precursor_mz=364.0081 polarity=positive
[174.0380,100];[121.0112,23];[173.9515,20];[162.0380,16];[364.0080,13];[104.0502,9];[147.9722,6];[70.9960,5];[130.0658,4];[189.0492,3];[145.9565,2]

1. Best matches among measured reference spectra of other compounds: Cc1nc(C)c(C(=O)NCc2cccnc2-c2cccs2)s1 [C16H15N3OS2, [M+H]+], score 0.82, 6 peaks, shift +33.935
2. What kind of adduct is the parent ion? [M+H]+
3. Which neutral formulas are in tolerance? C16H11Cl2N3OS (+2.3 ppm), C12H9ClF2N3O4P (+5.8 ppm), C15H8ClFN3O3P (+8.9 ppm); 135 CHNOPSFCl formulas within 10 ppm
4. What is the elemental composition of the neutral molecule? C16H11Cl2N3OS
5. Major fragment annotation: 174.0380 C10H8NS+, 173.9515 C6H2Cl2NO+, 162.0380 C9H8NS+
6. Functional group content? amide; benzene ring; pyridine; thiazole; aryl chloride
7. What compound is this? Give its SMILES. O=C(NCc1cnc(-c2ccccc2)s1)c1c(Cl)cncc1Cl
8. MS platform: Bruker timsTOF Pro 2
9. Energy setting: 40 eV
10. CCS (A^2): 181.9
